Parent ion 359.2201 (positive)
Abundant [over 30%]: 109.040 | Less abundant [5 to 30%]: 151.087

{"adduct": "[M+H]+", "formula": "C18H26N6O2", "fragments": "151.087 C8H11N2O+, 109.040 C5H5N2O+", "groups": "amide, tertiary amine, piperazine, pyrazole", "smiles": "Cc1c(C(=O)N2CCN(C)C(c3nc(C4CC4)no3)C2)cnn1C(C)C", "instrument": "Bruker timsTOF Pro 2", "collision_energy": "60 eV", "ccs": "186.6"}
